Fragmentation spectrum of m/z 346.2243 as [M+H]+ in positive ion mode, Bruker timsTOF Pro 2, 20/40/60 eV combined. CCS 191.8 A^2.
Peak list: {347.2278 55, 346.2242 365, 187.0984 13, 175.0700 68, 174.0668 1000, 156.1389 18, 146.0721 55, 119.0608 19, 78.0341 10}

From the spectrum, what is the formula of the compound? C18H27N5O2. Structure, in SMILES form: Cc1cc(C)n2ncc(C(=O)NCC3CN(CC(C)C)CCO3)c2n1.
